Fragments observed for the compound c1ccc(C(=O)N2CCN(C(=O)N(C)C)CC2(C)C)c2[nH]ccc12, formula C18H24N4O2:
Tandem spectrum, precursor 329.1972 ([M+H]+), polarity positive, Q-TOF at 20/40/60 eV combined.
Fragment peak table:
**HIGH [> 30 %]** 116.0500, 144.0450, 240.1499
**MID [5–30 %]** 89.0391, 98.0970, 143.0609, 187.0873, 329.1979
**LOW [≤ 5 %]** 72.0451, 143.1183, 169.1341, 284.1406
Collision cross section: 174.3
